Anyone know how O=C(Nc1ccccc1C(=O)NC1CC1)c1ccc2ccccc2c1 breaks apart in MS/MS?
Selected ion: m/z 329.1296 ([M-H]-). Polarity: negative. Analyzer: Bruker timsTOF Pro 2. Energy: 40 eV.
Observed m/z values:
Major [over 30%]: m/z 127.0557 [C10H7-] 145.0402 [C8H5N2O-] 216.0834 [C16H10N-] 271.0883 [C18H11N2O-]
Moderate [5 to 30%]: m/z 118.0295 [C7H4NO-] 171.0453 183.0558 [C11H7N2O-] 201.0672 [C11H9N2O2-] 210.0929 218.0972 [C16H12N-] 218.1028 244.0773 [C17H10NO-] 246.0922 [C17H12NO-] 284.1084
Minor [up to 5%]: m/z 182.0607 270.0781 [C18H10N2O-]
